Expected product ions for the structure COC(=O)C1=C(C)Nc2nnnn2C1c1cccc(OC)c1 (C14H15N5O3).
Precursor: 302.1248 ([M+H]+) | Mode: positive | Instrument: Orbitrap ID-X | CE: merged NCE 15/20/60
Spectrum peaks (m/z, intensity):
(217.0861; 100) [C13H13O3+]|(185.0600; 75) [C12H9O2+]|(142.0418; 17)|(157.0654; 11) [C11H9O+]|(224.1264; 9)|(145.0654; 8)|(302.1220; 7)|(128.0624; 7) [C10H8+]|(129.0703; 6) [C10H9+]|(146.0604; 5)|(86.0458; 3) [CH4N5+]
